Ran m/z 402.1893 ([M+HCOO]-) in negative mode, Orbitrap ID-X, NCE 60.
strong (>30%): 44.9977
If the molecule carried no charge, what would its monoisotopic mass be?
357.1913
Candidate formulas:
C17H23N7O2 (-0.6 ppm), C14H27ClF3N5 (+1.1 ppm), C22H25F2NO (+1.9 ppm), C15H33FNO3PS (+2.3 ppm), C12H23F4N7O (+3.0 ppm); 21 CHNOPSFCl formulas within 5 ppm
What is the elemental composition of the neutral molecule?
C17H23N7O2
Assign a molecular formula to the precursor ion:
C18H24N7O4-
Please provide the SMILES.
Cc1n[nH]c(C)c1C1CCCN1c1ncnc2c1ncn2C(CO)CO
